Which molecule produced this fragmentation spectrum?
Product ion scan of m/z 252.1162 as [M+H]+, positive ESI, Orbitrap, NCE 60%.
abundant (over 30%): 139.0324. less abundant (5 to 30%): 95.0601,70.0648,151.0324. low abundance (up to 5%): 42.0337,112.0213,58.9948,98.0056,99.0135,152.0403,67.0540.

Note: [M+H]+ assumed; M = 252.1162 - 1.0073 = 251.1089 Da.
Candidate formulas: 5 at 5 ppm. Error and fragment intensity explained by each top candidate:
C11H19ClFNO2 +0.4 ppm, 84%
C10H19FNO3P +1.1 ppm, 84%
C12H17N3OS -1.2 ppm, 100%
C9H15F2N3O3 +3.1 ppm, 22%
C14H18ClNO +4.9 ppm, 11%
Note: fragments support C12H17N3OS best. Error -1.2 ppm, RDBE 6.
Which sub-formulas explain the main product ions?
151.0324 C7H7N2S+, loss of C5H11NO
139.0324 C6H7N2S+, loss of C6H11NO
70.0648 C4H8N+, loss of C8H10N2OS
Putative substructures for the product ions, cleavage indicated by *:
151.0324 *Cc1c(C)nc2sccn12
139.0324 *c1c(C)nc2sccn12
Compound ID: N-({6-methylimidazo[2,1-b][1,3]thiazol-5-yl}methyl)oxan-4-amine; molecular formula C12H17N3OS; SMILES c1csc2nc(C)c(CNC3CCOCC3)n12
